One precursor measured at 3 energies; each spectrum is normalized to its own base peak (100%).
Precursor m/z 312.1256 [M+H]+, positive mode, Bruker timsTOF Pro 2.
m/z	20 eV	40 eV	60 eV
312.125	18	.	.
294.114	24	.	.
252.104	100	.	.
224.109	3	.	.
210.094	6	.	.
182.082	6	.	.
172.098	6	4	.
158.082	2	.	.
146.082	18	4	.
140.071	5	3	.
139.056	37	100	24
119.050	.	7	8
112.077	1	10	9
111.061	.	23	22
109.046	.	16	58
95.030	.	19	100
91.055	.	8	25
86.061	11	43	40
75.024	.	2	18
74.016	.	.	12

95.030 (C6H4F+) becomes the base peak at high energy, while 252.104 (C13H15FNO3+) holds that role at low energy.
FORMULA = C15H18FNO5
SMILES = C1CN(C(=O)C(C)Oc2cccc(F)c2)C(CC(=O)O)CO1
